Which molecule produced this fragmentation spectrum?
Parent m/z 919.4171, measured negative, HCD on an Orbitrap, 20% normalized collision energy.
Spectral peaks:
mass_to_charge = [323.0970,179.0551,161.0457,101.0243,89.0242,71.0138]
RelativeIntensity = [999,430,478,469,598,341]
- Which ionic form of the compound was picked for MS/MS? [M+HCOO]-
- Molecular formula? C42H66O19
- Candidate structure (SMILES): COC1C(O)C(OC2CCC3(C)C(CCC4C3CCC35COC6(COC(=O)C6)C3CCC45O)C2)OC(C)C1OC1OC(CO)C(OC2OC(CO)C(O)C(O)C2O)C(O)C1O
